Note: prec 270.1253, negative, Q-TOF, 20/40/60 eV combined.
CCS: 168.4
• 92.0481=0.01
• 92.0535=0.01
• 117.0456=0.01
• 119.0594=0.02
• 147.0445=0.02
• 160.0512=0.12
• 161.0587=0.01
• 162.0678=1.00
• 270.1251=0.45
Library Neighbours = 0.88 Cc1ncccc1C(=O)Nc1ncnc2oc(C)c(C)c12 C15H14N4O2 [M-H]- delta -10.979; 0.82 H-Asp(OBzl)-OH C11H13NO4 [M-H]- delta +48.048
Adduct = [M-H]-
Formula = C15H17N3O2
Fragments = 162.0678 C8H8N3O-, 160.0512 C8H6N3O-
Smiles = C(=O)(CCCCC#C)Nc1ncnc2oc(C)c(C)c12
